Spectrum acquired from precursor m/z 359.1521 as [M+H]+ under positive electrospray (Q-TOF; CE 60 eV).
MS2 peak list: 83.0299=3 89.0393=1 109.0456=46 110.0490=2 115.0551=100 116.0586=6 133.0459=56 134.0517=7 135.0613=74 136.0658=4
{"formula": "C18H19FN4O3", "smiles": "c1(C23COCC2CN(C(=O)C2(c4ccccc4F)CC2)C3)nnc(N)o1"}
